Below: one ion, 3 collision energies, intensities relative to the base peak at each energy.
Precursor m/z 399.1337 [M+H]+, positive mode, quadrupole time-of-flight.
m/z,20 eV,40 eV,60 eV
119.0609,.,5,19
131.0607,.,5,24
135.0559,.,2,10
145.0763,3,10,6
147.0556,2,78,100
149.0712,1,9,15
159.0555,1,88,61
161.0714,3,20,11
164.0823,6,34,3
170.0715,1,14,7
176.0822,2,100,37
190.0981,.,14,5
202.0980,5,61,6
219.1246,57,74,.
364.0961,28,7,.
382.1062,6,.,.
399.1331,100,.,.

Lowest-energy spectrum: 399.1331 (C19H20ClN6O2+) on top. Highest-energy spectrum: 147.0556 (C8H7N2O+) on top.
Fragments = 364.0961 C19H15ClN5O+, 219.1246 C11H15N4O+, 202.0980 C11H12N3O+, 190.0981 C10H12N3O+, 176.0822 C9H10N3O+, 170.0715 C10H8N3+, 164.0823 C8H10N3O+, 161.0714 C9H9N2O+
Formula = C19H19ClN6O2
Smiles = NC(=O)c1cccnc1N1CCN(Cc2nc3ccc(Cl)cc3c(=O)[nH]2)CC1
